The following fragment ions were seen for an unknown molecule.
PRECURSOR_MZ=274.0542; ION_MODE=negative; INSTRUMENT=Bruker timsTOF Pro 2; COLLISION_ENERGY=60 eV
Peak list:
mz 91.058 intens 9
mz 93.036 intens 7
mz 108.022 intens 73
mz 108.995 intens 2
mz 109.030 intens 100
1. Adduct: [M-H]-
2. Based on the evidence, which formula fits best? C14H13NO3S
3. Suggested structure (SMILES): O=C(NCc1cccs1)C1COc2ccccc2O1
